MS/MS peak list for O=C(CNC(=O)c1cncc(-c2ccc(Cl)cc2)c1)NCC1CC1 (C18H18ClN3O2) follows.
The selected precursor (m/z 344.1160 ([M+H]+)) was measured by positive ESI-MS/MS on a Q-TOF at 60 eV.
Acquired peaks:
m/z 153.0578=42 C11H7N+; 154.0656=61 C11H8N+; 188.0267=72 C11H7ClN+; 189.0342=100; 190.0351=71; 217.0528=21 C12H10ClN2+; 245.0482=35 C13H10ClN2O+.
Ion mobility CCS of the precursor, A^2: 197.3
